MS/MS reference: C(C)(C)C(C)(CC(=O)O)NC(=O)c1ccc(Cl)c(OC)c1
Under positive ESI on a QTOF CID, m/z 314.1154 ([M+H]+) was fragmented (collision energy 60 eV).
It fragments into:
77.039(34%)[C6H5+] 78.047(9%)[C6H6+] 108.057(29%) 111.000(57%)[C6H4Cl+]
125.987(58%)[C6H3ClO+] 128.003(100%)[C6H5ClO+] 141.011(27%)[C7H6ClO+] 169.006(16%)[C8H6ClO2+]
CCS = 173.6
